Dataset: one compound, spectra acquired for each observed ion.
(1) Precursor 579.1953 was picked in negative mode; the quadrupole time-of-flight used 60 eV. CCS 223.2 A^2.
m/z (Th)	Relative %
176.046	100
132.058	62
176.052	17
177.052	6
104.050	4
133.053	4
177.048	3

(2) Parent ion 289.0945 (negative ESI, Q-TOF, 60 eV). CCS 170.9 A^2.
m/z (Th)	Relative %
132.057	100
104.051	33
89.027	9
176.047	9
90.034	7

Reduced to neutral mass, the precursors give 290.1013 from 579.1953 as [2M-H]-; 290.1018 from 289.0945 as [M-H]-.
1. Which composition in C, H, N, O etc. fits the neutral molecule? C13H14N4O4
2. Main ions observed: from the [M-H]- precursor, 132.057 C7H6N3-
3. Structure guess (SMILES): Cn1nnc2cc(C(=O)N3CCOCC3C(=O)O)ccc21
